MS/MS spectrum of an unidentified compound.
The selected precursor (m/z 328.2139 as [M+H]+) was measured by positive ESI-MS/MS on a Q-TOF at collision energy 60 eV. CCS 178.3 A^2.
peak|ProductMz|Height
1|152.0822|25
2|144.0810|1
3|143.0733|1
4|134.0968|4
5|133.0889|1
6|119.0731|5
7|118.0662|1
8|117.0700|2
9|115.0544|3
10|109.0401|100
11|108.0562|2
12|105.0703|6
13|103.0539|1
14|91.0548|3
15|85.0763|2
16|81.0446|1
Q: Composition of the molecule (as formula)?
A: C18H25N5O
Q: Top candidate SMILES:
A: CN1CCN(CCNC(=O)c2ccnn2C)C(c2ccccc2)C1
